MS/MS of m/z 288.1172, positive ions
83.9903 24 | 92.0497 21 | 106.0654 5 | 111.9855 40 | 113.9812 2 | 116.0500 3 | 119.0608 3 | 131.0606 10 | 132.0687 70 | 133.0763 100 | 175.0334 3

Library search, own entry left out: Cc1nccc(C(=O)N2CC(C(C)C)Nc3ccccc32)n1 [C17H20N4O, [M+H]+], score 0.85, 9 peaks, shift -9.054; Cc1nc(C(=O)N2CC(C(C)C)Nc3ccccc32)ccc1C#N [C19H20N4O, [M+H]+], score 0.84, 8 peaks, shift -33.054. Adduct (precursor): [M+H]+. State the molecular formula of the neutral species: C15H17N3OS. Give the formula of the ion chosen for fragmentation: C15H18N3OS+. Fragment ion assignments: 133.0763 C8H9N2+, 132.0687 C8H8N2+, 131.0606 C8H7N2+, 119.0608 C7H7N2+, 111.9855 C4H2NOS+, 106.0654 C7H8N+, 92.0497 C6H6N+, 83.9903 C3H2NS+. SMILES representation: CC(C)C1CN(C(=O)c2cscn2)c2ccccc2N1. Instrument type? Bruker timsTOF Pro 2. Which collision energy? 60 eV. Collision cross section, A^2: 162.1.
